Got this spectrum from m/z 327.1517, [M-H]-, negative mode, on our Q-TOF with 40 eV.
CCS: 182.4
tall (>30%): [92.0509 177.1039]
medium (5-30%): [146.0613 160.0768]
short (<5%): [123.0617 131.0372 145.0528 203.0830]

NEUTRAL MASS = 328.1587
PRECURSOR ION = C19H20FN2O2-
FRAGMENTS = 177.1039 C10H13N2O-; 160.0768 C10H10NO-; 146.0613 C9H8NO-; 145.0528 C9H7NO-; 131.0372 C8H5NO-; 123.0617 C8H8F-; 92.0509 C6H6N-
FORMULA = C19H21FN2O2
RDBE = 10
GROUPS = amide; benzene ring; aryl fluoride
NAME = 2-(2-fluorophenyl)-N-[1-methyl-1-(phenylcarbamoyl)ethyl]propanamide
SMILES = CC(C(=O)NC(C)(C)C(=O)Nc1ccccc1)c1ccccc1F
